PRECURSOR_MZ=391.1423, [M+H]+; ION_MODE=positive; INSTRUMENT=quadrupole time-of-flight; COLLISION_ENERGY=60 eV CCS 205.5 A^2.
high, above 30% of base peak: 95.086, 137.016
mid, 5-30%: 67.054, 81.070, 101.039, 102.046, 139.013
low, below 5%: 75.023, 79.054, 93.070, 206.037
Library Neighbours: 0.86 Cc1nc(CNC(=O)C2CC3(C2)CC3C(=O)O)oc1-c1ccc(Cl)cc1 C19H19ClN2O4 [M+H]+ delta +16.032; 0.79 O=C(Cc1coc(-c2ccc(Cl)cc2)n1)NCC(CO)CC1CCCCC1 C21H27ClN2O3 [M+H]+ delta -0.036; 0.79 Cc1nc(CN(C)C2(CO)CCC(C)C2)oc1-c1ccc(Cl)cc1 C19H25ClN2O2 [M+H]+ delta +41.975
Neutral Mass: 390.1346
Formula: C20H23ClN2O4
Fragments: 95.086 C7H11+; 81.070 C6H9+; 67.054 C5H7+
Smiles: O=C(O)C1CCC(CC(=O)NCc2nc(C)c(-c3ccc(Cl)cc3)o2)CC1
